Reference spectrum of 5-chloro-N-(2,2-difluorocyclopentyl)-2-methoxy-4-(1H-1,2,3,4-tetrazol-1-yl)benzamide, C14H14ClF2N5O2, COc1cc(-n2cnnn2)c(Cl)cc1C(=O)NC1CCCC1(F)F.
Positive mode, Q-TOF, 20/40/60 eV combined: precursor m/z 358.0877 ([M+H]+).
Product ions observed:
209.012 999
168.006 865
183.032 436
193.988 404
85.045 297
165.993 294
358.088 173
137.998 127
133.040 83
151.006 82
123.995 66
108.045 61
140.014 47
128.051 46
175.050 44
CCS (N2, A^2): 189.5
